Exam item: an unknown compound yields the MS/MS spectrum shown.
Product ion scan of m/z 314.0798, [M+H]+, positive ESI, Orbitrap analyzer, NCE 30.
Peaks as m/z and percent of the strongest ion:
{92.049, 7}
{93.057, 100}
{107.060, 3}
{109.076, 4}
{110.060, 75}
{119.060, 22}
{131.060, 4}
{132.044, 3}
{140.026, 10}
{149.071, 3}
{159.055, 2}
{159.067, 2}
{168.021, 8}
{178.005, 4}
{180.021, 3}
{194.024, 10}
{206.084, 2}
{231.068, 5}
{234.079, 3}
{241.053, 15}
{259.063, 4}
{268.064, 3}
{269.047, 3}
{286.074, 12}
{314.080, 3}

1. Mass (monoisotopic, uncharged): 313.0730
2. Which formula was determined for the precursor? C15H13ClN5O+
3. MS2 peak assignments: 119.060 C7H7N2+, 109.076 C6H9N2+, 93.057 C6H7N+, 92.049 C6H6N+
4. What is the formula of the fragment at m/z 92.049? C6H6N+
5. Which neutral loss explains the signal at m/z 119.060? C8H6ClN3O
6. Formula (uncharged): C15H12ClN5O
7. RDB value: 12
8. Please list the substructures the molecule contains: amide, benzene ring, pyridine, aryl chloride
9. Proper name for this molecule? 1-(3-chlorophenyl)-N-(pyridin-2-ylmethyl)-1H-1,2,3-triazole-4-carboxamide
10. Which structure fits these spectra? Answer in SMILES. O=C(NCc1ccccn1)c1cn(-c2cccc(Cl)c2)nn1
